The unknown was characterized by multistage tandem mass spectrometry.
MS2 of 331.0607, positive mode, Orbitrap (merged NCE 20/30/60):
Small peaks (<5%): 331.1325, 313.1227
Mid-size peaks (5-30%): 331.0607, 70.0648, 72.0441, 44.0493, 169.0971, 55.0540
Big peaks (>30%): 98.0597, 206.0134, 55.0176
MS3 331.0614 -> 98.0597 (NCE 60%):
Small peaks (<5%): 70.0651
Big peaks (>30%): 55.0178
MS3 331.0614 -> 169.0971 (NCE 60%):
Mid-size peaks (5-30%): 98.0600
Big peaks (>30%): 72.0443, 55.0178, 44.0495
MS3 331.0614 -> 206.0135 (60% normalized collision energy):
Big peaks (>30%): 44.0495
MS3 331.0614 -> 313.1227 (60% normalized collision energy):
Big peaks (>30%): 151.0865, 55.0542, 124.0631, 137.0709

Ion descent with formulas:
C14H17Cl2N2O3+ -(C9H9Cl2NO2)-> C5H8NO+
C14H17Cl2N2O3+ -(C6H4Cl2O)-> C8H13N2O2+
C14H17Cl2N2O3+ -(C6H7NO2)-> C8H10Cl2NO+
{"adduct": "[M+H]+", "formula": "C14H16Cl2N2O3", "smiles": "O=C1CCCC(C(=O)NCCOc2cccc(Cl)c2Cl)N1"}
